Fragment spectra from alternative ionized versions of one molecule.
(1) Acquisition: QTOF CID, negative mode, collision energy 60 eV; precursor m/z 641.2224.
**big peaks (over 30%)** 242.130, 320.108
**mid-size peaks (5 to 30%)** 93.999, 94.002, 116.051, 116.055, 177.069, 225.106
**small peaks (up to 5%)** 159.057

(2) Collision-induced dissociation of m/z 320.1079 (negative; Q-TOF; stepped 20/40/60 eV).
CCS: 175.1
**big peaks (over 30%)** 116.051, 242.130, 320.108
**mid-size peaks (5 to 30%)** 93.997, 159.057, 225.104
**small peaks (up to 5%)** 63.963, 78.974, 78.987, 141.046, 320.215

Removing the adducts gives 321.1148 from 641.2224 as [2M-H]-, 321.1152 from 320.1079 as [M-H]-.
FORMULA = C15H19N3O3S
FRAGMENTS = from the [M-H]- precursor, 242.130 C14H16N3O-; 225.104 C14H13N2O-; 159.057 C9H7N2O-; 116.051 C8H6N-; 93.997 CH4NO2S-
SMILES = CS(=O)(=O)N1CCCC(NC(=O)c2cc3ccccc3[nH]2)C1
